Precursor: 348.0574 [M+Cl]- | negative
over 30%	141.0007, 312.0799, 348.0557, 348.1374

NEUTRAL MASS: 313.0885
FORMULA: C16H15N3O2S
GROUPS: amide; pyridine; thiophene
SMILES: Cc1noc(C)c1C(=O)NCc1ccnc(-c2cccs2)c1
INSTRUMENT: Orbitrap ID-X
COLLISION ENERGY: merged NCE 15/20/60
